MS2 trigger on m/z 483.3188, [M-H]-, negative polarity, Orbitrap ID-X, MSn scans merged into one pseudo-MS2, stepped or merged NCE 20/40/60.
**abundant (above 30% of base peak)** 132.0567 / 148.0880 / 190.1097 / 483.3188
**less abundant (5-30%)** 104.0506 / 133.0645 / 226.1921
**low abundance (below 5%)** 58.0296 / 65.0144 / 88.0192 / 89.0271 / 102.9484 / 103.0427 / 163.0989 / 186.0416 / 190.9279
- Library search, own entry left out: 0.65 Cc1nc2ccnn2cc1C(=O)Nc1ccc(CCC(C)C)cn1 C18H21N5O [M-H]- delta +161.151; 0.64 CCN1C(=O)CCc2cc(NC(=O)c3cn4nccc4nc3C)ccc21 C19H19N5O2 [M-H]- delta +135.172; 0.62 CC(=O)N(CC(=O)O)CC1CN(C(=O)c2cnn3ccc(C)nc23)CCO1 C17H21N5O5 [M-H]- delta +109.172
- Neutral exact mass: 484.3274
- Neutral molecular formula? C25H40N8O2
- What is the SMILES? c1(C(C)(C)C)cc2ncnc(NC3CCN(C4CCC(NC(C)(C)C)CC4NC(C)=O)C3=O)n2n1
